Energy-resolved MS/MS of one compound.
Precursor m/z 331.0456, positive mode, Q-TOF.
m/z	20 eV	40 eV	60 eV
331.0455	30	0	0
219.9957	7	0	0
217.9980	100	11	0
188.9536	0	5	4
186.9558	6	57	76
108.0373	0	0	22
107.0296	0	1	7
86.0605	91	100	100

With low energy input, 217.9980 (C8H10BrFN+) is the prominent product ion; with high energy input, 86.0605 (C4H8NO+) is.
ADDUCT: [M+H]+
FRAGMENTS: 217.9980 C8H10BrFN+; 186.9558 C7H5BrF+; 108.0373 C7H5F+; 86.0605 C4H8NO+
FORMULA: C13H16BrFN2O2
SMILES: O1CCNC(C(=O)N(C)Cc2cc(Br)ccc2F)C1
